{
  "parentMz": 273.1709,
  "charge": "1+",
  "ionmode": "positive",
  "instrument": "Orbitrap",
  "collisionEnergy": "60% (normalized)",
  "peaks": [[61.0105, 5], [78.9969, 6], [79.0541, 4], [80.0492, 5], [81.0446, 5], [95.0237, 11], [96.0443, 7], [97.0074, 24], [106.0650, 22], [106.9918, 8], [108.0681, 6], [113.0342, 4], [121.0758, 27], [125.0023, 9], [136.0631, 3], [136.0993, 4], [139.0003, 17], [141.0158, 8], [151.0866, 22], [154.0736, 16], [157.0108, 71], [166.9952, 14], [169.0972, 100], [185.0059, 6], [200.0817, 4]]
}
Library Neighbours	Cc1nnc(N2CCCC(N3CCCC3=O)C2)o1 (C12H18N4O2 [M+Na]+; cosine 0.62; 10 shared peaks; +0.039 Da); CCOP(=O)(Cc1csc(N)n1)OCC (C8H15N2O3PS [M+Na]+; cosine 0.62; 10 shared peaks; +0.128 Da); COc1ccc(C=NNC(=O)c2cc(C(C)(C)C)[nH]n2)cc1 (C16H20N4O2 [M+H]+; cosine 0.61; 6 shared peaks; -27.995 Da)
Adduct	[M+H]+
Formula	C15H20N4O
Precursor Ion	C15H21N4O+
Fragments	151.0866 C8H11N2O+, 121.0758 C7H9N2+, 108.0681 C6H8N2+, 106.0650 C7H8N+, 80.0492 C5H6N+
Smiles	CCc1cccnc1NC(=O)c1cc(C(C)C)n(C)n1
